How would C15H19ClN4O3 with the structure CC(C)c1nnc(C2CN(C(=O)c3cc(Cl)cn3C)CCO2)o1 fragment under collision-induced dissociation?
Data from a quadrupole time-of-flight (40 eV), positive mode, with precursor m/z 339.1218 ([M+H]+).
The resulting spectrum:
(78.0337 4) [C5H4N+]
(85.0396 2) [C3H5N2O+]
(86.9998 3)
(111.0554 4) [C5H7N2O+]
(114.0106 9) [C5H5ClN+]
(127.0869 2) [C6H11N2O+]
(142.0058 100) [C6H5ClNO+]
(196.1085 5) [C9H14N3O2+]
